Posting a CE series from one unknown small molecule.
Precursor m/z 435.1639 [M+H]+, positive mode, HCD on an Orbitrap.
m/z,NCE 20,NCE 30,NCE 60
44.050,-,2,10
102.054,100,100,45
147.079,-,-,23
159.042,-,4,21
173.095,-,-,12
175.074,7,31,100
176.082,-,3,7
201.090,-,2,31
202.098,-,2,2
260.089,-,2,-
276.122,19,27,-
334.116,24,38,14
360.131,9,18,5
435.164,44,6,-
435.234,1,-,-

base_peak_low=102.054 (C4H8NO2+); base_peak_high=175.074 (C9H9N3O+)
fragments	360.131 C19H17F3N3O+, 334.116 C17H15F3N3O+, 175.074 C9H9N3O+, 173.095 C10H11N3+, 159.042 C8H6F3+, 147.079 C8H9N3+, 102.054 C4H8NO2+, 44.050 C2H6N+
formula	C21H21F3N4O3
smiles	N(Cc1cccc(C(F)(F)F)c1)c1ccc2nc(C)c(=O)n(CCNC(=O)CO)c2c1
